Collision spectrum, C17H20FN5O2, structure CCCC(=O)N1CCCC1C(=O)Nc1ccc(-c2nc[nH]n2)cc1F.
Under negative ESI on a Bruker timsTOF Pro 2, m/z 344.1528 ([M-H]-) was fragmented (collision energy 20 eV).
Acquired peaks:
**abundant (30-100%)** 274.1113 [C13H13FN5O-] 324.1480 [C17H18N5O2-] 344.1528 [C17H19FN5O2-]
**less abundant (5-30%)** 254.1049 [C13H12N5O-]
**low abundance (0-5%)** 185.0472 [C9H5N4O-]
